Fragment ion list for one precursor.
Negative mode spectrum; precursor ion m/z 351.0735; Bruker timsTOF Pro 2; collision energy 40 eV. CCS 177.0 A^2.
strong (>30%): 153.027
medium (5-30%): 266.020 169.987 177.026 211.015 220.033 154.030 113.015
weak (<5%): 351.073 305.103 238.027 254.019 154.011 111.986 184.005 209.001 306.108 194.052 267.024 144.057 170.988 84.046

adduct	[M-H]-
formula	C15H14F2N4O2S
smiles	CNC(=O)C1CN(C(=O)c2csc(Nc3cc(F)cc(F)c3)n2)C1
name	1-{2-[(3,5-difluorophenyl)amino]-1,3-thiazole-4-carbonyl}-N-methylazetidine-3-carboxamide
